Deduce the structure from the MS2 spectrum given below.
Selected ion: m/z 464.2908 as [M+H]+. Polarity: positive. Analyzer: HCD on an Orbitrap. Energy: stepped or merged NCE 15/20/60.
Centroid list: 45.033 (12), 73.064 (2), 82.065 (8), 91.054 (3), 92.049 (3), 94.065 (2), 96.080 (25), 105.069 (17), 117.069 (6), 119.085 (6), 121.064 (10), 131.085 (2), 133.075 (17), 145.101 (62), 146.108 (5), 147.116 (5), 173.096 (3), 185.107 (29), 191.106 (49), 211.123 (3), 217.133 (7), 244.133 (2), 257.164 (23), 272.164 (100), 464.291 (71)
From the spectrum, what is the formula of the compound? C28H37N3O3
Q: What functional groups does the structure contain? carboxylic acid; tertiary amine; benzene ring; piperidine; imidazole
Elucidated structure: CCOCCn1c(C2CCN(CCc3ccc(C(C)(C)C(=O)O)cc3)CC2)nc2ccccc21
Identify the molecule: Bilastine
